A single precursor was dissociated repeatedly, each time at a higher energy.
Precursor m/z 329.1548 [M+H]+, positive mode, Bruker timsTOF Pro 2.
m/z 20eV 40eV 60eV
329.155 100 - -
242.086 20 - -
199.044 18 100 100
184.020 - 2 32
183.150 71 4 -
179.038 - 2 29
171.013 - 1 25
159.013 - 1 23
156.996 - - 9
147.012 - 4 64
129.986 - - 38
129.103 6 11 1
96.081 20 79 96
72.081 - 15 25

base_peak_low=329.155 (C15H23ClFN4O+); base_peak_high=199.044 (C9H9ClFN2+)
{"fragments": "242.086 C11H14ClFN3+, 199.044 C9H9ClFN2+, 183.150 C10H19N2O+, 171.013 C7H5ClFN2+, 159.013 C6H5ClFN2+, 147.012 C5H5ClFN2+, 129.986 C5H2ClFN+, 129.103 C6H13N2O+", "formula": "C15H22ClFN4O", "smiles": "CCCNC(=O)CN1CCC(Nc2ncc(Cl)cc2F)CC1"}
